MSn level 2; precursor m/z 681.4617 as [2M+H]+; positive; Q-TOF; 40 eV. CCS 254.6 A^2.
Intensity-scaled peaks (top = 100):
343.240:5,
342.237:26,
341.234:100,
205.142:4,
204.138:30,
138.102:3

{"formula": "C20H28N4O", "smiles": "OCC1(c2ccccc2)CCCN(Cc2nnc3n2CCCCC3)C1"}
